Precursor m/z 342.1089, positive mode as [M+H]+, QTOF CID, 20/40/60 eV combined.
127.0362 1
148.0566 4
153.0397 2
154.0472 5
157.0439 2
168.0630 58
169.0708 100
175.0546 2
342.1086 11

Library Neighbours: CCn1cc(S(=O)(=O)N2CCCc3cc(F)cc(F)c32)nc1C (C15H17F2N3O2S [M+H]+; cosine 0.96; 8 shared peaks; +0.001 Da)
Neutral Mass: 341.1010
Candidate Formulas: C15H17F2N3O2S (+2.0 ppm), C17H16ClN5O (-8.0 ppm), C12H19Cl2F2N5 (+9.0 ppm); 81 CHNOPSFCl formulas within 10 ppm
Formula: C15H17F2N3O2S
Fragments: 168.0630 C9H8F2N+; 154.0472 C8H6F2N+
Smiles: CC(C)n1cnc(S(=O)(=O)N2CCCc3cc(F)cc(F)c32)c1
